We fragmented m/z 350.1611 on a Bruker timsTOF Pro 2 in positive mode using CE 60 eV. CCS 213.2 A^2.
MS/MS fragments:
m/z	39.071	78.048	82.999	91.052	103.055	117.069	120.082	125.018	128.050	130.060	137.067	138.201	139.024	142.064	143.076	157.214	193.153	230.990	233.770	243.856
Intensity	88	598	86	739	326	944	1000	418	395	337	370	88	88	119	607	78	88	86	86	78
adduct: [M+H]+
formula: C19H19N5O2
smiles: n1nn(-c2ccc(C(C)NC(=O)c3ccccc3C)cc2)cc1C(N)=O
name: 1-(4-{1-[(2-methylphenyl)formamido]ethyl}phenyl)-1H-1,2,3-triazole-4-carboxamide
